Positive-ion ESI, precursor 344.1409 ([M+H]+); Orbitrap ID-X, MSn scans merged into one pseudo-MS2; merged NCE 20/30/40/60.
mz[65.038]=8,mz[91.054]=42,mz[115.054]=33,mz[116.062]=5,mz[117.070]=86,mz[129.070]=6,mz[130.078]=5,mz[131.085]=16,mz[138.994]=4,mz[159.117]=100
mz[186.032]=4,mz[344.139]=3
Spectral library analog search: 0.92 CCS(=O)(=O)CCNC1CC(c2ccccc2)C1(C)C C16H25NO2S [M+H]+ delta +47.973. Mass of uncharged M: 343.1339. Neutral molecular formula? C20H22ClNO2. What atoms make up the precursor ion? C20H23ClNO2+. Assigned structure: CC(NC(=O)COc1ccc(Cl)cc1)c1ccc2c(c1)CCCC2. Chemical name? 2-(4-chlorophenoxy)-N-[1-(5,6,7,8-tetrahydro-2-naphthalenyl)ethyl]acetamide.
